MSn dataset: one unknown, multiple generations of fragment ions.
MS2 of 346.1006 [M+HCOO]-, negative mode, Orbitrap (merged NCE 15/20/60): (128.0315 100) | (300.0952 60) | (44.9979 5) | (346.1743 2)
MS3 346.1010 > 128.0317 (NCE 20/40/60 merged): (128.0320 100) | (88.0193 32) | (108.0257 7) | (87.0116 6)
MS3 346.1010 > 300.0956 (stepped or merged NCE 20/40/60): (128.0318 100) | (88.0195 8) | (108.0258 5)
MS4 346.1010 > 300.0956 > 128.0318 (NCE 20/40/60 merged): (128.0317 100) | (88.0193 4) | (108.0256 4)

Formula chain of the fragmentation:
C17H14F2N3O3- -(C11H10N2O3)-> C6H4F2N-
C17H14F2N3O3- -(CH2O2)-> C16H12F2N3O- -(C10H8N2O)-> C6H4F2N-
Formula: C16H13F2N3O
Smiles: Cn1cc(NC(=O)Nc2ccc(F)c(F)c2)c2ccccc21
